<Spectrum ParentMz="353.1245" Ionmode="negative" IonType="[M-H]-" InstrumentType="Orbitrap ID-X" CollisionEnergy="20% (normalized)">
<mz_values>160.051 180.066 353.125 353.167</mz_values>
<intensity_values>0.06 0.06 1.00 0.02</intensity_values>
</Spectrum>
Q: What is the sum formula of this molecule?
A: C18H18N4O4
Q: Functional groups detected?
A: amide; methoxy; benzene ring; pyrazole; pyrimidine
Q: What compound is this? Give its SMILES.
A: COc1cc(OC)cc(C(=O)N2CCc3nc4cc[nH]n4c(=O)c3C2)c1
